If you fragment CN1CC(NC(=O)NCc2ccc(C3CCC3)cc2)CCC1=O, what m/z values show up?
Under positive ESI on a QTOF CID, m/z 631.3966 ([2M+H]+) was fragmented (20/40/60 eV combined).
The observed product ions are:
masses = [316.2029, 145.1021, 129.1031, 117.0707, 112.0765];
heights = [100, 41, 20, 8, 6];
CCS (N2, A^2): 250.9
